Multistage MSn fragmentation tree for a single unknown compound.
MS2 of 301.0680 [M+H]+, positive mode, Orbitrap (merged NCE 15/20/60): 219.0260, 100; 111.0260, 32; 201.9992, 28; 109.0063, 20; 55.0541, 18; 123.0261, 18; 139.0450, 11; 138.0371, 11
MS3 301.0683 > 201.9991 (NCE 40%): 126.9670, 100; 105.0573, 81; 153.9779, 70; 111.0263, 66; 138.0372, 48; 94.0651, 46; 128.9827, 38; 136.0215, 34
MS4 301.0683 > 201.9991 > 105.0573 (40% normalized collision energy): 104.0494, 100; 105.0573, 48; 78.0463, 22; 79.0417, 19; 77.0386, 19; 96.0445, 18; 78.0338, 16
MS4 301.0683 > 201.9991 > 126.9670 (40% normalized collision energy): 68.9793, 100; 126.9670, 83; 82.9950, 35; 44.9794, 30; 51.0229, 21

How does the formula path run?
C12H17N2O3S2+ -(C5H9NO)-> C7H8NO2S2+
Chemical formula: C12H16N2O3S2
2D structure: C(C(=O)NS(=O)(=O)N1CCc2sccc2C1)C1CC1
